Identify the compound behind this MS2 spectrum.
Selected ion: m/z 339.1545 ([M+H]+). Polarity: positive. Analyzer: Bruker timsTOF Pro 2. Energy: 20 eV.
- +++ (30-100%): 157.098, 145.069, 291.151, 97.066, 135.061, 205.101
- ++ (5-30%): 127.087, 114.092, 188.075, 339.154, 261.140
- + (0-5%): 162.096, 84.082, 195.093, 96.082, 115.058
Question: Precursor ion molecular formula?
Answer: C17H24FN2O2S+
Question: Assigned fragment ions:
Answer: 291.151 C16H20FN2O2+, 157.098 C7H13N2O2+, 145.069 C7H13OS+, 135.061 C9H8F+, 97.066 C6H9O+
Question: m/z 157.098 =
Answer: C7H13N2O2+
Question: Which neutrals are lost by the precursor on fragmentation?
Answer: CH4S (methanethiol) to 291.151
Question: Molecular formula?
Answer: C17H23FN2O2S
Question: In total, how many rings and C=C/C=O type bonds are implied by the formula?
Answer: 7
Question: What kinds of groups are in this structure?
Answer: urea; thioether; benzene ring; aryl fluoride
Question: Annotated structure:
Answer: CSC1(CNC(=O)NC2CCc3ccc(F)cc32)CCOCC1
